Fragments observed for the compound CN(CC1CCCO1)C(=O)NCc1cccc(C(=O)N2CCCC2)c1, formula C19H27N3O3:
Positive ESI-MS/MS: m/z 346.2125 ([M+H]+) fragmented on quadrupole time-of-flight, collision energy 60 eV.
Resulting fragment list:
> 30 %: 70.0653 [C4H8N+] / 85.0650 [C5H9O+] / 91.0544 [C7H7+] / 98.0966 [C6H12N+] / 116.1075 [C6H14NO+] / 119.0496 [C8H7O+] / 160.0400 [C9H6NO2+]
5–30 %: 67.0543 [C5H7+] / 68.0496 [C4H6N+] / 83.0496 [C5H7O+] / 83.0731 [C5H9N+] / 89.0383 [C7H5+]
CCS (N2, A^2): 181.2
